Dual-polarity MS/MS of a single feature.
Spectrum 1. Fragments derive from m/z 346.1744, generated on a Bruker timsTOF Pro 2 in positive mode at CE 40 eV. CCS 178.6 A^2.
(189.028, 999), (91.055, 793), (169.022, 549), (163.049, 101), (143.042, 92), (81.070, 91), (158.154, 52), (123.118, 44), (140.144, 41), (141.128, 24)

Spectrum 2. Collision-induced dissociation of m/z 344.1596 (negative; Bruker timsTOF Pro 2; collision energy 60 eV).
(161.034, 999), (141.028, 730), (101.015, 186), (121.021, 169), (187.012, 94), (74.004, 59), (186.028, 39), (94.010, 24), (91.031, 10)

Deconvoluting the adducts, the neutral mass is 345.1671 from 346.1744 as [M+H]+, 345.1669 from 344.1596 as [M-H]-.
- Empirical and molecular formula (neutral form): C16H22F3N3O2
- For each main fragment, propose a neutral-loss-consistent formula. from the [M+H]+ precursor, 189.028 C7H4F3N2O+, 163.049 C6H6F3N2+, 158.154 C9H20NO+, 123.118 C9H15+, 81.070 C6H9+
- In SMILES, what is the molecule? CC(C)CC1(CO)CCCN1C(=O)Nc1ccc(C(F)(F)F)nc1
- Proper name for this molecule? 2-(hydroxymethyl)-2-(2-methylpropyl)-N-[6-(trifluoromethyl)pyridin-3-yl]pyrrolidine-1-carboxamide
